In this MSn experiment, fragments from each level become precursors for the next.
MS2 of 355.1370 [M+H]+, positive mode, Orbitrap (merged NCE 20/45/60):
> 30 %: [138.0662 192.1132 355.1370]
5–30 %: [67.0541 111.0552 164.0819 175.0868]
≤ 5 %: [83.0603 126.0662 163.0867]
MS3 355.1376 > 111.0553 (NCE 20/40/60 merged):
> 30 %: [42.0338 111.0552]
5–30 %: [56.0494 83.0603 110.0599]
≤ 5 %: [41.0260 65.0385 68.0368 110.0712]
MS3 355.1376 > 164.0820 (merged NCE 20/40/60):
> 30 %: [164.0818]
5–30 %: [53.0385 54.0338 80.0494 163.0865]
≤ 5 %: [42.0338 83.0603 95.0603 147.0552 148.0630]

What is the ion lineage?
C16H18F3N4O2+ -(C11H11F3N2O)-> C5H7N2O+
C16H18F3N4O2+ -(C8H8F3NO)-> C8H10N3O+
Formula	C16H17F3N4O2
Smiles	c1(N2CCC(COc3cccc(C(F)(F)F)n3)C2)nccn(C)c1=O
Name	1-methyl-3-[3-({[6-(trifluoromethyl)pyridin-2-yl]oxy}methyl)pyrrolidin-1-yl]-1,2-dihydropyrazin-2-one
